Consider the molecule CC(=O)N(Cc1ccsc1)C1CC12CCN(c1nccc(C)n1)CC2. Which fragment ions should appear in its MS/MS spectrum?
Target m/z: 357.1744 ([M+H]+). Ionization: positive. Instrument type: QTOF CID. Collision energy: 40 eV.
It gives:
97.011 100
122.072 62
200.119 14
126.038 11
202.135 9
110.072 3
174.103 3
218.076 2
93.045 2
CCS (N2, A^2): 182.7
